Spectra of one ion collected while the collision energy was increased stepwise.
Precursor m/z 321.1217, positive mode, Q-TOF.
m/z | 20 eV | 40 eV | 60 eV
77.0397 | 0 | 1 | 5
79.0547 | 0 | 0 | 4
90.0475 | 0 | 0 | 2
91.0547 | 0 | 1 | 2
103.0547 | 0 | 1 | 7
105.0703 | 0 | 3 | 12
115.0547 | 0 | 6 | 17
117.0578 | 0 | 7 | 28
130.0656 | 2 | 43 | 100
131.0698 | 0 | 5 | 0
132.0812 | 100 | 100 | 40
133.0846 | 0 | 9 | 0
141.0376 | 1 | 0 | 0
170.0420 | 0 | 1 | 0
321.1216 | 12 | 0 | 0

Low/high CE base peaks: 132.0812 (C9H10N+) / 130.0656 (C9H8N+).
What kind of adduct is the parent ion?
[M+H]+
Formula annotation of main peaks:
132.0812 C9H10N+, 130.0656 C9H8N+, 117.0578 C8H7N+, 115.0547 C9H7+, 105.0703 C8H9+
Provide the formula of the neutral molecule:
C17H15F3N2O
Annotation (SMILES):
O=C(Nc1cccc(C(F)(F)F)c1)C1Cc2ccccc2CN1
